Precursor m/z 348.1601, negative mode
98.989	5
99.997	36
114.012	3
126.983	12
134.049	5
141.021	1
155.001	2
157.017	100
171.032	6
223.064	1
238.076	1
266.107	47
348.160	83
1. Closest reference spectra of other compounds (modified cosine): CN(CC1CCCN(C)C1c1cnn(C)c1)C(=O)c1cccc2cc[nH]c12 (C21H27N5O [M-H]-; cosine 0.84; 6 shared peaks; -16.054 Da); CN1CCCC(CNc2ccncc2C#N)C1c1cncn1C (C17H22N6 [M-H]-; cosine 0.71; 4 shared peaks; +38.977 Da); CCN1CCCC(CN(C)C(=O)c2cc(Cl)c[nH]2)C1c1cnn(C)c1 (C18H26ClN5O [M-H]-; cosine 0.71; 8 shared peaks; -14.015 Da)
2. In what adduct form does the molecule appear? [M-H]-
3. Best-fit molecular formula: C17H24ClN5O
4. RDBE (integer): 8
5. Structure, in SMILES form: CN(CC1CCCN(C)C1c1ccnn1C)C(=O)c1cc(Cl)c[nH]1
6. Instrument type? Bruker timsTOF Pro 2
7. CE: 40 eV
8. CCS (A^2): 183.6
